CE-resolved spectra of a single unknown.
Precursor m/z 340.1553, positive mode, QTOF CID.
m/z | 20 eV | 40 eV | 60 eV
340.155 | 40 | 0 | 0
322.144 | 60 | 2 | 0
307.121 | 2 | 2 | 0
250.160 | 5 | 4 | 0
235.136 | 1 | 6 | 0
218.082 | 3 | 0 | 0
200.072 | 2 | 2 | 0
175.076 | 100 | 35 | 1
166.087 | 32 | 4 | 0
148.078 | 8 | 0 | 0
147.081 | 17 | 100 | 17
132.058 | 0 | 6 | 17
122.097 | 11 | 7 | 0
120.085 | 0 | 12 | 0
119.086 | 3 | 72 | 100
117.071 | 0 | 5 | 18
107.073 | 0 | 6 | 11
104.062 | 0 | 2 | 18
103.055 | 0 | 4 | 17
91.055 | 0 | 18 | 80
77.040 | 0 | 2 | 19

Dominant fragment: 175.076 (C11H11O2+) at low energy, 119.086 (C9H11+) at high energy.
Q: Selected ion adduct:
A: [M+H]+
Q: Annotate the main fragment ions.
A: 322.144 C20H20NO3+; 175.076 C11H11O2+; 166.087 C9H12NO2+; 147.081 C10H11O+; 132.058 C9H8O+; 122.097 C8H12N+; 119.086 C9H11+; 117.071 C9H9+
Q: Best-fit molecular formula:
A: C20H21NO4
Q: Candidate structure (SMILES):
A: O=C(O)c1cc(NC(=O)C2COc3cc(C)c(C)cc32)c(C)cc1C
